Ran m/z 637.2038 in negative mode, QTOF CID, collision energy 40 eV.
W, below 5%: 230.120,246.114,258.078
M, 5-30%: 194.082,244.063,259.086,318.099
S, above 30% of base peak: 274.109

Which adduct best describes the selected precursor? [2M-H]-. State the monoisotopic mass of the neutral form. 319.1056. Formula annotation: C16H17NO6. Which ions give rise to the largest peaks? 318.099 C16H16NO6-, 274.109 C15H16NO4-, 258.078 C14H12NO4-, 246.114 C14H16NO3-, 244.063 C13H10NO4-, 230.120 C14H16NO2-, 194.082 C10H12NO3-. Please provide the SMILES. COc1cc(C(=O)NCc2ccc(C(=O)O)o2)cc(OC)c1C.
